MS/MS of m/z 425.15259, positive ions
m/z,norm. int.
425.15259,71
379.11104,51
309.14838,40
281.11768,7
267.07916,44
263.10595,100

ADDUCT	[M+H]+
FORMULA	C23H24N2O4S
FRAGMENTS	379.11104 C21H19N2O3S+; 309.14838 C20H21O3+; 281.11768 C18H17O3+; 267.07916 C12H15N2O3S+
SMILES	O(CC)C(=O)C1=C(CCC)N=C2SCC(=O)N2C1c1c(OC)ccc2ccccc12
NAME	ETHYL 5-(2-METHOXYNAPHTHALEN-1-YL)-3-OXO-7-PROPYL-2H,3H,5H-[1,3]THIAZOLO[3,2-A]PYRIMIDINE-6-CARBOXYLATE
INSTRUMENT	Orbitrap ID-X
COLLISION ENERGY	20% (normalized)
